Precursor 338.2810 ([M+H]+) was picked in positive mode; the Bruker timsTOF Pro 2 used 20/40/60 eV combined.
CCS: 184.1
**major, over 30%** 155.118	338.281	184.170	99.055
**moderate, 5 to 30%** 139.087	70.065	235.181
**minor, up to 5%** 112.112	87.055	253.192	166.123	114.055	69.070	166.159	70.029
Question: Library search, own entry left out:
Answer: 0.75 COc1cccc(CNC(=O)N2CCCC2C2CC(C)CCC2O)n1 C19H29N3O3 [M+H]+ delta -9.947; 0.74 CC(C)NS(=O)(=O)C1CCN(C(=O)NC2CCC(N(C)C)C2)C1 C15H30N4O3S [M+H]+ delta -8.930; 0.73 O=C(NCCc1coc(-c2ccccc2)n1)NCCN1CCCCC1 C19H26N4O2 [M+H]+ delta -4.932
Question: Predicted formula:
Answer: C19H35N3O2
Question: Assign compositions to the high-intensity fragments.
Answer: 184.170 C11H22NO+, 155.118 C8H15N2O+, 139.087 C7H11N2O+, 99.055 C4H7N2O+, 70.065 C4H8N+
Question: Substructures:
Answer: alcohol, tertiary amine, urea, pyrrolidine
Question: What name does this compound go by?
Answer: 2-(2-hydroxy-2-methylcyclohexyl)-N-[2-(2-methylpyrrolidin-1-yl)ethyl]pyrrolidine-1-carboxamide
Question: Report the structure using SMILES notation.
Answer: CC1CCCN1CCNC(=O)N1CCCC1C1CCCCC1(C)O
